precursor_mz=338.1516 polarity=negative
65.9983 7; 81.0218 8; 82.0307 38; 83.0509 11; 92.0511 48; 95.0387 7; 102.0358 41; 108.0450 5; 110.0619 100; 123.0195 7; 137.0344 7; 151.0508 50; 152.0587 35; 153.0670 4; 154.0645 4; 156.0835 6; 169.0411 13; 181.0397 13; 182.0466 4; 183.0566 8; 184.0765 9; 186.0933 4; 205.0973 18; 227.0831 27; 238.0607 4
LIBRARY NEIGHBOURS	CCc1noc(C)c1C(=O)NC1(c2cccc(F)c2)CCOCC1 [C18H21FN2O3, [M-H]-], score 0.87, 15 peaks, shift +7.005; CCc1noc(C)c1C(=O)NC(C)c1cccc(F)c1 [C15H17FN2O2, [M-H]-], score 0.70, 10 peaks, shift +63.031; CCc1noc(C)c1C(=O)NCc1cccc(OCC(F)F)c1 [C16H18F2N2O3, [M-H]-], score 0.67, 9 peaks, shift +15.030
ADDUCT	[M-H]-
FORMULA	C19H21N3O3
PRECURSOR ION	C19H20N3O3-
RDBE	11
SMILES	CCc1noc(C)c1C(=O)NC1(c2cccc(C#N)c2)CCOCC1
NAME	N-[4-(3-cyanophenyl)oxan-4-yl]-3-ethyl-5-methyl-1,2-oxazole-4-carboxamide
INSTRUMENT	Bruker timsTOF Pro 2
COLLISION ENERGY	40 eV
CCS	181.6
